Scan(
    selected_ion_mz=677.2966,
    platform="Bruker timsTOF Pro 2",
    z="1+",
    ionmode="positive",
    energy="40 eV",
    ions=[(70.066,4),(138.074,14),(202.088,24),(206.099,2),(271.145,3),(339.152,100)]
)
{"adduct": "[2M+H]+", "formula": "C17H20F2N2O3", "fragments": "339.152 C17H21F2N2O3+, 138.074 C5H10F2NO+, 70.066 C4H8N+", "rdbe": "8", "smiles": "O=C1Cc2cc(CCCC(=O)N3CCC(OC(F)F)C3)ccc2N1", "name": "5-{4-[(3S)-3-(difluoromethoxy)pyrrolidin-1-yl]-4-oxobutyl}-2,3-dihydro-1H-indol-2-one"}
